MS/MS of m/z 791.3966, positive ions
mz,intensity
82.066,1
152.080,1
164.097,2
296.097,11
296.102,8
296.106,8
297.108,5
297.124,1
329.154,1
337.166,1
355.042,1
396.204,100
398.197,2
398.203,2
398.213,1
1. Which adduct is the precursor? [2M+H]+
2. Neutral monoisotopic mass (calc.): 395.1957
3. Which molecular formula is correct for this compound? C21H25N5O3
4. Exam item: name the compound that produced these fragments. 1-[(2,4-dimethoxyphenyl)methyl]-N-methyl-N-(pyrrolidin-3-yl)-1H-pyrazolo[3,4-b]pyridine-5-carboxamide
5. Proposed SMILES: COc1ccc(Cn2ncc3cc(C(=O)N(C)C4CCNC4)cnc32)c(OC)c1
6. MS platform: Bruker timsTOF Pro 2
7. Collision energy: 20/40/60 eV combined
8. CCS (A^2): 284.4
